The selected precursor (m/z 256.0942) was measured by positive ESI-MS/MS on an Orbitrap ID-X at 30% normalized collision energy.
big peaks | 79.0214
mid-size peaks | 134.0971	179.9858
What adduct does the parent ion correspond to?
[M+Na]+
Q: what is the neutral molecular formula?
C13H15NO3
Substructures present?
carboxylic acid; lactam; benzene ring
Propose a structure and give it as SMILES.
CCc1ccccc1N1CC(C(=O)O)CC1=O
What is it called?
1-(2-ethylphenyl)-5-oxopyrrolidine-3-carboxylic acid
